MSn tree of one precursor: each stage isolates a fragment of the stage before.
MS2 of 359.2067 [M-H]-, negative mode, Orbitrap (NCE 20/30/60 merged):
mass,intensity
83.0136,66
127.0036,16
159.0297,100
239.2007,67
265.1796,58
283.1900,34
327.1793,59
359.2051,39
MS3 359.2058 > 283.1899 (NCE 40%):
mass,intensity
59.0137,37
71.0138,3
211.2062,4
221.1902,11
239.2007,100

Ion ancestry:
C18H31O7- -(C2H4O3)-> C16H27O4-
Formula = C18H32O7
Smiles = CCCCCCCCCCC(C(=O)O)C(O)(CCC(=O)OC)C(=O)O
